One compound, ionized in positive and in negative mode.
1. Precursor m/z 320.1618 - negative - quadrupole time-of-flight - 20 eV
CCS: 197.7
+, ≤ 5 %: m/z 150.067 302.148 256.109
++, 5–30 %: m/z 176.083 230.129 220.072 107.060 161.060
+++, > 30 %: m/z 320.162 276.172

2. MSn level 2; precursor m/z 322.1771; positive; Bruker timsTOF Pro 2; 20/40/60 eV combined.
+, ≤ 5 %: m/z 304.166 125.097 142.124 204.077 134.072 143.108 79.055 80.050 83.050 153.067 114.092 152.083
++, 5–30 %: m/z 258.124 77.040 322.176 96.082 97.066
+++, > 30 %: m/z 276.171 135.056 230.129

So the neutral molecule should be 321.1691 from 320.1618 as [M-H]-, 321.1698 from 322.1771 as [M+H]+.
Formula	C16H23N3O4
Fragments	from the [M-H]- precursor, 276.172 C15H22N3O2-, 230.129 C13H16N3O-, 220.072 C10H10N3O3-, 176.083 C9H10N3O-, 107.060 C6H7N2-
Smiles	C1CC1c1cc(C(=O)NC2(C(=O)O)CC(OCC)C2(C)C)n[nH]1
